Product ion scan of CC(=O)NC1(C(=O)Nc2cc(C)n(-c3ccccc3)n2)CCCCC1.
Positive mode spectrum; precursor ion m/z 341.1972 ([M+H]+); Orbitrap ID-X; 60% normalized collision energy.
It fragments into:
**LOW ABUNDANCE** 81.0697 [C6H9+],105.0333 [C7H5O+],130.0651,132.0807,140.1070 [C8H14NO+],157.0759 [C10H9N2+]
**LESS ABUNDANT** 133.0760,174.1027 [C10H12N3+],198.1025 [C12H12N3+]
**ABUNDANT** 98.0962 [C6H12N+]
